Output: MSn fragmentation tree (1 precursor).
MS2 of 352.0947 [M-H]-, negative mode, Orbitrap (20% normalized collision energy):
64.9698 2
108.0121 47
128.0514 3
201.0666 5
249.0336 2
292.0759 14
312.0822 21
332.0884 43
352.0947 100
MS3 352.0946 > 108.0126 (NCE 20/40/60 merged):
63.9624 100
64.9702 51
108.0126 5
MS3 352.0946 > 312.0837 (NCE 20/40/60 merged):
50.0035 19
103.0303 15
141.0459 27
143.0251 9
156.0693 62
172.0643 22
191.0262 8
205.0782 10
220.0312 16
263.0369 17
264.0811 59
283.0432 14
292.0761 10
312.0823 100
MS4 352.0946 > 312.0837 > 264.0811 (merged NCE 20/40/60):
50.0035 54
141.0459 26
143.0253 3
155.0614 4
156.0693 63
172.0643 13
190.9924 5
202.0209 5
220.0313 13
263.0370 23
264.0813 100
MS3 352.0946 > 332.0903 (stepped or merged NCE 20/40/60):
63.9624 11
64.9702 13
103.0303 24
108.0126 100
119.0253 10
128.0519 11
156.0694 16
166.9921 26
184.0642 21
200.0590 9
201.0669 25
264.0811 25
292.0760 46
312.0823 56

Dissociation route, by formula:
C13H17F3N3O3S- -(C11H11F3N2O)-> C2H6NO2S-
C13H17F3N3O3S- -(F2H2)-> C13H15FN3O3S- -(CHFO)-> C12H14N3O2S-
C13H17F3N3O3S- -(FH)-> C13H16F2N3O3S-
Formula	C13H18F3N3O3S
Smiles	C(F)(F)(F)CC(CC)C(=O)Nc1ccc(S(=O)(=O)N(C)C)cn1
